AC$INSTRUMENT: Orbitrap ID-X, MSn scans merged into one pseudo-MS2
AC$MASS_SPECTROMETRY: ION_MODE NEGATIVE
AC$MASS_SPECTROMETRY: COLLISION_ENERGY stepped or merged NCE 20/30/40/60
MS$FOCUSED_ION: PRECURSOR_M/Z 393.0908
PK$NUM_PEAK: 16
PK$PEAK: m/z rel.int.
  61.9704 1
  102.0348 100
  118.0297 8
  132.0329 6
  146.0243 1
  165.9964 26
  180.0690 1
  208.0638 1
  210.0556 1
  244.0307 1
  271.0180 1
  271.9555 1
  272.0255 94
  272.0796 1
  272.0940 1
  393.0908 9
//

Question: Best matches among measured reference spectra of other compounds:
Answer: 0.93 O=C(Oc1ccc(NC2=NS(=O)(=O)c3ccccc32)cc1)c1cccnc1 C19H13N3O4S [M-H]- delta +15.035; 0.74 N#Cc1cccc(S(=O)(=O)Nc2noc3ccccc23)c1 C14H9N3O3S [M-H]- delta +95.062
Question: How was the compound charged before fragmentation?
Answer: [M-H]-
Question: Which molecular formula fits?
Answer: C21H18N2O4S
Question: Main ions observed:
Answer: 272.0255 C13H8N2O3S-; 165.9964 C7H4NO2S-; 132.0329 C7H4N2O-; 118.0297 C7H4NO-; 102.0348 C7H4N-
Question: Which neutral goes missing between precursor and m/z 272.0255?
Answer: C8H9O
Question: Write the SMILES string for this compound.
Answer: C1(N(Cc2ccc(OC)cc2)c2ccc(O)cc2)=NS(=O)(=O)c2ccccc21
